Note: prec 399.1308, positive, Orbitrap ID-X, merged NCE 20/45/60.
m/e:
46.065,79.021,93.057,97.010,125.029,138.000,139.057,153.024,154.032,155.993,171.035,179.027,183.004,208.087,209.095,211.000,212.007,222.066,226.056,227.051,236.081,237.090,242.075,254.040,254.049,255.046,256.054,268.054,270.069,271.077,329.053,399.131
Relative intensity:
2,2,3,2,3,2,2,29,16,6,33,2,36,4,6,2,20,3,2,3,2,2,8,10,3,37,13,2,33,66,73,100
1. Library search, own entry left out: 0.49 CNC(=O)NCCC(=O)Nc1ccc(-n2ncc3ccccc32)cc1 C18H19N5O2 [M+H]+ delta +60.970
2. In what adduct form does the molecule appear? [M+H]+
3. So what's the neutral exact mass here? 398.1235
4. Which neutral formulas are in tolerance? C20H22N4OS2 (+0.1 ppm), C17H29ClFO3PS (-3.1 ppm), C12H26F3N2O5PS (-4.2 ppm), C14H19ClN8O4 (+4.4 ppm), C12H21ClF2N8OS (+4.9 ppm); 90 CHNOPSFCl formulas within 5 ppm
5. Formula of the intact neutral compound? C20H22N4OS2
6. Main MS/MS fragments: 329.053 C15H13N4OS2+
7. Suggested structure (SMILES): CCCCCSc1nnc2n(-c3ccccc3)c(=O)c3c(C)c(C)sc3n12
